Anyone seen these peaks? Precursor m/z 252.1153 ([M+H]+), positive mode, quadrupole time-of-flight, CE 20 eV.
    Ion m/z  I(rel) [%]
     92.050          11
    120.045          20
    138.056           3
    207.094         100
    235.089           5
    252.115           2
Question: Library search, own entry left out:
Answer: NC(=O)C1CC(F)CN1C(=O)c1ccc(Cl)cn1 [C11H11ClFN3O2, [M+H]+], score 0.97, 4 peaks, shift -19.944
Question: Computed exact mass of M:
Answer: 251.1070
Question: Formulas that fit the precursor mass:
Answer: C14H18ClNO (+1.3 ppm), C10H19FNO3P (-2.5 ppm), C11H19ClFNO2 (-3.2 ppm), C12H14FN3O2 (+4.1 ppm), C7H15ClFN7 (+7.5 ppm); 11 CHNOPSFCl formulas within 10 ppm
Question: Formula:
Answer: C12H14FN3O2
Question: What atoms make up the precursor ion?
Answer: C12H15FN3O2+
Question: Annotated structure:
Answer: Cc1cccc(C(=O)N2CC(F)CC2C(N)=O)n1
